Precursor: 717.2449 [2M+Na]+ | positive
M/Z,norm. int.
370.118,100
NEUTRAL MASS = 347.1281
FORMULA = C17H18FN3O4
INSTRUMENT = Bruker timsTOF Pro 2
COLLISION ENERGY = 20 eV
CCS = 281.5
